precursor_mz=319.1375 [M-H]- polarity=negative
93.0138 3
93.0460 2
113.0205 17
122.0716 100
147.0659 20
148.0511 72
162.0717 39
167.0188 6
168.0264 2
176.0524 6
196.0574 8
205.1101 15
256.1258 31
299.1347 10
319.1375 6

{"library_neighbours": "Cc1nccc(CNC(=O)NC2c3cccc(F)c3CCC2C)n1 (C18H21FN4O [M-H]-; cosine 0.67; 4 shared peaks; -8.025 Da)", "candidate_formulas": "C16H18F2N4O (-0.3 ppm), C16H26F2S2 (+1.2 ppm), C13H24F4O2S (+4.6 ppm), C15H26Cl2N2O (+8.0 ppm), C12H24ClF3N2O2 (-9.6 ppm); 38 CHNOPSFCl formulas within 10 ppm", "formula": "C16H18F2N4O", "precursor_ion": "C16H17F2N4O-", "fragments": "162.0717 C10H9FN-; 148.0511 C7H6N3O-; 122.0716 C6H8N3-", "smiles": "CCC(NC(=O)NCc1ccnc(C)n1)c1cc(F)ccc1F", "instrument": "Bruker timsTOF Pro 2", "collision_energy": "20 eV", "ccs": "176.7"}
